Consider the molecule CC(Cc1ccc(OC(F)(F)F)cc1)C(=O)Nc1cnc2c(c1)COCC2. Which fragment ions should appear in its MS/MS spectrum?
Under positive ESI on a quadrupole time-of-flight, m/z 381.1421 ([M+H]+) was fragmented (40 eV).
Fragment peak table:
<pre>
• [120.0687, 2] "C7H8N2+"
• [121.0764, 23] "C7H9N2+"
• [122.0604, 4] "C7H8NO+"
• [149.0715, 2] "C8H9N2O+"
• [150.0791, 37] "C8H10N2O+"
• [151.0869, 74] "C8H11N2O+"
• [152.0770, 15]
• [163.0994, 6] "C10H13NO+"
• [175.0368, 8] "C8H6F3O+"
• [175.0874, 2]
• [176.0947, 5] "C10H12N2O+"
• [177.0662, 4] "C9H9N2O2+"
• [205.0976, 66] "C11H13N2O2+"
• [351.1318, 43] "C18H18F3N2O2+"
• [381.1426, 100] "C19H20F3N2O3+"
</pre>
